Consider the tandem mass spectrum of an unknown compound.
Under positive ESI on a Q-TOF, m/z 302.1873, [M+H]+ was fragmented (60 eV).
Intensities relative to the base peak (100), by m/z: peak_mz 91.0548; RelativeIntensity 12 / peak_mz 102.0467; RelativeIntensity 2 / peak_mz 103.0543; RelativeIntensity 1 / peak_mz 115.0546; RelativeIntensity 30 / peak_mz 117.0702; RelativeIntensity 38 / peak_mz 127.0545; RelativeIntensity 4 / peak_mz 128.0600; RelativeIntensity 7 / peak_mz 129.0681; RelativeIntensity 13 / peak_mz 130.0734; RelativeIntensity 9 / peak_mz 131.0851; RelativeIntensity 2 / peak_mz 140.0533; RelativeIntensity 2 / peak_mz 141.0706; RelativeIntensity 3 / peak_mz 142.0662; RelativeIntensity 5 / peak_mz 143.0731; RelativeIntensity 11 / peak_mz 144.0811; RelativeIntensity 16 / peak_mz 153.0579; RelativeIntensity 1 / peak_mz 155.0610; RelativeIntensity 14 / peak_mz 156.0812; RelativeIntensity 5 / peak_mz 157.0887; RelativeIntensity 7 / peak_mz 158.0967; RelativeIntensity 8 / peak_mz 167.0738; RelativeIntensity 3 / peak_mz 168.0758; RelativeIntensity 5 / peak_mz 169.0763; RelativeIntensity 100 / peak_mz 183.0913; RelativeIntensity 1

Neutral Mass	301.1790
Precursor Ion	C17H24N3O2+
Fragments	169.0763 C11H9N2+, 155.0610 C10H7N2+, 144.0811 C10H10N+, 117.0702 C9H9+, 115.0546 C9H7+
Diagnostic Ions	91.0548 = benzyl/tropylium
Formula	C17H23N3O2
Rdbe	8
Groups	alcohol, secondary amine, benzene ring, pyrazole
Smiles	Cc1ccc(CNCC2(O)CCOC2)c(-c2cnn(C)c2)c1
